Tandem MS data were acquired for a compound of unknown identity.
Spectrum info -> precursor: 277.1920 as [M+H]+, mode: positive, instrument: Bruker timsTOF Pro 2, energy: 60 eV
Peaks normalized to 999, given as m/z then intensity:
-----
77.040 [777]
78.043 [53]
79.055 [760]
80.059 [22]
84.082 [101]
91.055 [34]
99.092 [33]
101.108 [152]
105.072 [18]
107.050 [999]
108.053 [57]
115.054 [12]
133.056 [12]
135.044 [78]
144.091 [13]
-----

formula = C16H24N2O2
smiles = CC(C)Oc1ccccc1CC(=O)N1CCNCC1C
